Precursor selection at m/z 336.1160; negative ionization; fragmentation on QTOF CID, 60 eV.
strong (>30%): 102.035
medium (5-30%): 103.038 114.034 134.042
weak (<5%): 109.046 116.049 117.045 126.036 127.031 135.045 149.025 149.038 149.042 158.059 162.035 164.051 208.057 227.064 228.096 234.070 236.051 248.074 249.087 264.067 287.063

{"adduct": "[M-H]-", "neutral_mass": "337.1227", "precursor_ion": "C19H15FN3O2-", "fragments": "134.042 C8H5FN-, 114.034 C8H4N-, 102.035 C7H4N-", "formula": "C19H16FN3O2", "rdbe": "13", "groups": "amide, lactam, nitrile, benzene ring, piperazine, aryl fluoride", "smiles": "c1ccc(C(=O)N2CCNC(=O)C2c2ccc(F)cc2C)cc1C#N"}
